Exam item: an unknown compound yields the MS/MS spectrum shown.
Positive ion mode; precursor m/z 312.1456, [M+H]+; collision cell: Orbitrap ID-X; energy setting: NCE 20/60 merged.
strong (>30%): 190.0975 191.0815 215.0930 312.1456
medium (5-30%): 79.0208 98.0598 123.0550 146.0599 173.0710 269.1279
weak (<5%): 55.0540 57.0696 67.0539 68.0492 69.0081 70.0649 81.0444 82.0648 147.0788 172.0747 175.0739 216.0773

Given [M+H]+, one obtains M = 312.1456 - 1.0073 = 311.1383 Da.
Candidates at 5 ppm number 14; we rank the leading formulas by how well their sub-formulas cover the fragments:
C16H17N5O2 +0.3 ppm, 98%
C8H19ClFN9O -0.6 ppm, 94%
C11H18ClN9 +3.1 ppm, 85%
C13H18FN5O3 -3.4 ppm, 70%
Note: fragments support C16H17N5O2 best. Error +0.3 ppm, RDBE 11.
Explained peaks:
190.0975 C10H12N3O+, loss of C6H6N2O
175.0739 C9H9N3O+, loss of C7H9N2O
173.0710 C10H9N2O+, loss of C6H9N3O
147.0788 C8H9N3+, loss of C8H9N2O2
123.0550 C6H7N2O+, loss of C10H11N3O
Fragment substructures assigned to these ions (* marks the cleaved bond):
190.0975 *Nc1nc(C)c2ccc(OC)cc2n1
173.0710 *c1nc(C)c2ccc(OC)cc2n1
123.0550 *c1nc(=O)c(C)c(C)[nH]1
What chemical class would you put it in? Diazanaphthalenes / Benzodiazines
Annotation: COc1ccc2c(C)nc(Nc3nc(=O)c(C)c(C)[nH]3)nc2c1, C16H17N5O2
